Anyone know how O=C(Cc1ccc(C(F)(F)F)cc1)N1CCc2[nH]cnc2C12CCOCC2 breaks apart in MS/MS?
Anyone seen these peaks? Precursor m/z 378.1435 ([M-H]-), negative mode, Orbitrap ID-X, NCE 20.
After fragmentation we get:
strong (>30%): 192.114 [C10H14N3O-]
medium (5-30%): 378.143 [C19H19F3N3O2-] 185.021 162.103 [C9H12N3-] 218.093 [C11H12N3O2-] 348.132 [C18H17F3N3O-]
